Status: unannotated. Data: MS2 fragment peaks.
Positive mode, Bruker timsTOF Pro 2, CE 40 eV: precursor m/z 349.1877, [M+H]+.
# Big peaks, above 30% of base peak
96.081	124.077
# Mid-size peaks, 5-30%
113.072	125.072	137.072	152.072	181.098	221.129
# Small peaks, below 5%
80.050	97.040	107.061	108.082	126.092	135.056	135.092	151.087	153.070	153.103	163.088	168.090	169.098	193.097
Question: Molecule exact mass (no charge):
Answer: 348.1798
Question: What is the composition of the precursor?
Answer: C17H25N4O4+
Question: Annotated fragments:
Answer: 221.129 C12H17N2O2+; 181.098 C9H13N2O2+; 152.072 C8H10NO2+; 137.072 C7H9N2O+; 125.072 C6H9N2O+; 124.077 C7H10NO+; 113.072 C5H9N2O+; 96.081 C6H10N+
Question: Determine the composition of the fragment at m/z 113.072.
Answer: C5H9N2O+
Question: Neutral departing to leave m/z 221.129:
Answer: C5H8N2O2
Question: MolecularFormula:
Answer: C17H24N4O4
Question: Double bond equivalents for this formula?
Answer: 8
Question: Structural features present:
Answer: amide, pyrazole
Question: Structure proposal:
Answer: CCCc1nc(C)c(C(=O)NC2COCC2Oc2cnn(CC)c2)o1
